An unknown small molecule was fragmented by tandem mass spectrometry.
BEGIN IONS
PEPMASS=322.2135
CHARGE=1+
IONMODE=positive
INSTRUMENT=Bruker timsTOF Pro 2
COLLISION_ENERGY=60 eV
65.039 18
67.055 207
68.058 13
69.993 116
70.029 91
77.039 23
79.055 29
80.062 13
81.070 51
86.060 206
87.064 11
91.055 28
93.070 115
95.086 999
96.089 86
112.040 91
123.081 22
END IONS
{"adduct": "[M+H]+", "formula": "C17H27N3O3", "groups": "ester, amide, methoxy, imidazole", "smiles": "COC(=O)C1CCCCCC1NC(=O)CCCn1ccnc1C", "name": "methyl 2-[4-(2-methyl-1H-imidazol-1-yl)butanamido]cycloheptane-1-carboxylate"}
